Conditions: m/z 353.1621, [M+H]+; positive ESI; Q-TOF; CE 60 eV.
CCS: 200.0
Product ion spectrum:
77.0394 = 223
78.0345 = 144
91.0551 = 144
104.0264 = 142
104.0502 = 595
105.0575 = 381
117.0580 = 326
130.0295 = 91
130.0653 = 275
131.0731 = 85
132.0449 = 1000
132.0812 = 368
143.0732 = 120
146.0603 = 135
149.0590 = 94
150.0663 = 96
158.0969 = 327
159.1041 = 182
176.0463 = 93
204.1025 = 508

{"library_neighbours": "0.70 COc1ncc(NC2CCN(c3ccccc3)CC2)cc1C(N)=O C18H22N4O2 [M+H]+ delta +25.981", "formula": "C19H20N4O3", "diagnostic_ions": "77.0394 = phenyl", "smiles": "Cc1noc2ncc(NC(=O)c3ccc(N4CCC(O)CC4)cc3)cc12"}
